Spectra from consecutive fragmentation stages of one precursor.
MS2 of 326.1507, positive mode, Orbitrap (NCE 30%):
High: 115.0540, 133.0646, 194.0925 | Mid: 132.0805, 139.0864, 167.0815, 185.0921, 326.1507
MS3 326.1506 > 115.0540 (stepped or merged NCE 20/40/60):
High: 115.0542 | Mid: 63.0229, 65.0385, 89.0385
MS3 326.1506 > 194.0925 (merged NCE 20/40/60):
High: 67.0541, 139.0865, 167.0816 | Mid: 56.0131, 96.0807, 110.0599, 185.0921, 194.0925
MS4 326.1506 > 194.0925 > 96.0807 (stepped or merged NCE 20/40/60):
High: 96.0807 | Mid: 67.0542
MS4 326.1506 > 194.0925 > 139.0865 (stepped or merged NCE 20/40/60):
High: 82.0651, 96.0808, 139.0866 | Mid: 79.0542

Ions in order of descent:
C18H20N3O3+ -(C9H13N3O3)-> C9H7+
C18H20N3O3+ -(C9H8O)-> C9H12N3O2+ -(C3H2N2O2)-> C6H10N+
C18H20N3O3+ -(C9H8O)-> C9H12N3O2+ -(C2HNO)-> C7H11N2O+
Adduct	[M+H-H2O]+
Formula	C18H21N3O4
Smiles	O=C(CN1C(=O)NC2(CCCC2)C1=O)NC1c2ccccc2CC1O
